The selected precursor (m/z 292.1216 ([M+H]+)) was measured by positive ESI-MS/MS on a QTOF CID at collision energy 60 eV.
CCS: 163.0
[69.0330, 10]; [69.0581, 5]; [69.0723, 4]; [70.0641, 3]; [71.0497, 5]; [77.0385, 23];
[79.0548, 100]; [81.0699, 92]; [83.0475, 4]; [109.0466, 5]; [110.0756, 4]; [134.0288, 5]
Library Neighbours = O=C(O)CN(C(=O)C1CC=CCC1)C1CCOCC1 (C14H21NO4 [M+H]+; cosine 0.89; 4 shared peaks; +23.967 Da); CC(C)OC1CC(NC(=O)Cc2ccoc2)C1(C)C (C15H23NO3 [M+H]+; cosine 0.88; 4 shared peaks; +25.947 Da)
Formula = C12H21NO5S
Fragments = 81.0699 C6H9+; 79.0548 C6H7+; 77.0385 C6H5+
Rdbe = 3
Smiles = COC1CS(=O)(=O)CC1NC(=O)C1CCOC(C)C1
Name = N-(4-methoxy-1,1-dioxo-1lambda6-thiolan-3-yl)-2-methyloxane-4-carboxamide
